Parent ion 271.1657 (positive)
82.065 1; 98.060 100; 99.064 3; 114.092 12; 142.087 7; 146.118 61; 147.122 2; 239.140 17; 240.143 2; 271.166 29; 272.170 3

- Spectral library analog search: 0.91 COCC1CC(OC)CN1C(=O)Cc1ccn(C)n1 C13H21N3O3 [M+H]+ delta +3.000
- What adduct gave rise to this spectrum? [M+H]+
- Formula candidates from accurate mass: C13H22N2O4 (+1.7 ppm), C7H23N6O3P (+5.5 ppm), C12H25F2O2P (+8.9 ppm); 13 CHNOPSFCl formulas within 10 ppm
- Molecular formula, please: C13H22N2O4
- Report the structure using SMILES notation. COCC1CC(OC)CN1C(=O)C1CCC(=O)N1C
- MS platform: Bruker timsTOF Pro 2
- Energy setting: 20 eV
- CCS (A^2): 161.3
